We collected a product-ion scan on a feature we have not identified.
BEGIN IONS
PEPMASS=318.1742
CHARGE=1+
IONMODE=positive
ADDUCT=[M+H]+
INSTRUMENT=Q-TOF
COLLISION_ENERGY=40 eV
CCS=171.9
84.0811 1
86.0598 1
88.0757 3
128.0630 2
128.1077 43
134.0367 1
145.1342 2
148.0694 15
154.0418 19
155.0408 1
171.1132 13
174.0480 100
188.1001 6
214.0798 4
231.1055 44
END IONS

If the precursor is [M+H]+, then M = 318.1742 - 1.0073 = 317.1669 Da.
Of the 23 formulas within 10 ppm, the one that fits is C13H21F2N5O2 (+1.9 ppm, RDBE 5).
So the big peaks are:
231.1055 C9H13F2N4O+, loss of morpholine (C4H9NO)
214.0798 C9H10F2N3O+, loss of C4H12N2O
174.0480 C6H6F2N3O+, loss of C7H16N2O
171.1132 C8H15N2O2+, loss of C5H7F2N3
148.0694 C5H8F2N3+, loss of C8H14N2O2
128.1077 C7H14NO+, loss of C6H8F2N4O
Result: 3-[1-(2,2-difluoroethyl)-1H-pyrazol-3-yl]-1-[2-(morpholin-4-yl)propyl]urea | C13H21F2N5O2 | CC(CNC(=O)Nc1ccn(CC(F)F)n1)N1CCOCC1
